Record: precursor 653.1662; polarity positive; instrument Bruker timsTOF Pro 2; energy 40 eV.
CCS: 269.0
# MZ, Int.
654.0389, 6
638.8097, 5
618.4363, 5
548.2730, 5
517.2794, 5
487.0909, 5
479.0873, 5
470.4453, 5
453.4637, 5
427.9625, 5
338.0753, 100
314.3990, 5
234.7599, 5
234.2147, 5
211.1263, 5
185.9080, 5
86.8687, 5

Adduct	[2M+Na]+
Formula	C15H14ClN5O
